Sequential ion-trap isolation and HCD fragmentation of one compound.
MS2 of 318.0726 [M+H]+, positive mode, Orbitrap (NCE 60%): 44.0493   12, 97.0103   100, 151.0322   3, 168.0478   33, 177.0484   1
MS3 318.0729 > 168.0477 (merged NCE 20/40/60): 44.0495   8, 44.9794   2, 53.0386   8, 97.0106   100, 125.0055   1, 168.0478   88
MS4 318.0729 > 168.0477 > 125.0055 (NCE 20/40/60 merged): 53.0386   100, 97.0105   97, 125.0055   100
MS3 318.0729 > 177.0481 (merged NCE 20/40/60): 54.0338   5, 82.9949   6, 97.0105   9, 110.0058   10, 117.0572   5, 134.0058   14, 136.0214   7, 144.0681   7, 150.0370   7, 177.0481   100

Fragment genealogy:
C15H16N3OS2+ -(C7H6N2S)-> C8H10NOS+ -(C2H5N)-> C6H5OS+
C15H16N3OS2+ -(C6H7NOS)-> C9H9N2S+
Q: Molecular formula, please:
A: C15H15N3OS2
Q: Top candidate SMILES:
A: O=C(Cc1cccs1)NCCn1ccc(-c2ccsc2)n1
